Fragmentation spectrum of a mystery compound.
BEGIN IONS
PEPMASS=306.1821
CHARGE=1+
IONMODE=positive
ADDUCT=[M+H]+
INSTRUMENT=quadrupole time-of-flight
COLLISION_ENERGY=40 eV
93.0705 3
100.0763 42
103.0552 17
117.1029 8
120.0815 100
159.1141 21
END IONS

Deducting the [M+H]+ adduct from the precursor gives 306.1821 - 1.0073 = 305.1748 Da.
16 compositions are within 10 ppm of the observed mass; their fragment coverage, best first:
C16H23N3O3 +2.9 ppm, 100%
C10H24N7O2P +6.3 ppm, 91%
C9H20FN9O2 +7.9 ppm, 91%
Most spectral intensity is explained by C16H23N3O3; it sits at +2.9 ppm with RDBE 7.
Peak-by-peak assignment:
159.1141 C7H15N2O2+, loss of C9H9NO
120.0815 C8H10N+, loss of C8H14N2O3; phenylalanine immonium
117.1029 C5H13N2O+, loss of C11H11NO2
103.0552 C8H7+, loss of C8H17N3O3
100.0763 C5H10NO+, loss of C11H14N2O2; methylene-morpholinium
Assign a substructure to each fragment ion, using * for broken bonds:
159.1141 *N1CCOC(CNC(C)=O)C1
120.0815 *C(N)Cc1ccccc1
117.1029 *NCC1CN(*)CCO1
103.0552 *C(*)Cc1ccccc1
Identified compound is N-{[4-(2-amino-3-phenylpropanoyl)morpholin-2-yl]methyl}acetamide; C16H23N3O3; CC(=O)NCC1CN(C(=O)C(N)Cc2ccccc2)CCO1
Stereochemistry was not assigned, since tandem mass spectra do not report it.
